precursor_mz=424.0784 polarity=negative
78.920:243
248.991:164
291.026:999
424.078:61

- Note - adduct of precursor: [M-H]-
- Exact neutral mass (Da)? 425.0851
- Predicted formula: C20H20BrN5O
- Which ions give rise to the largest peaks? 291.026 C12H12BrN4-; 78.920 Br-
- Functional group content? urea; benzene ring; aryl bromide
- Assigned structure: Cc1ccccc1NC(=O)N1CCn2c(Cc3cccc(Br)c3)nnc2C1
- Which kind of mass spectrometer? Bruker timsTOF Pro 2
- CE: 20/40/60 eV combined
- CCS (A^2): 195.4
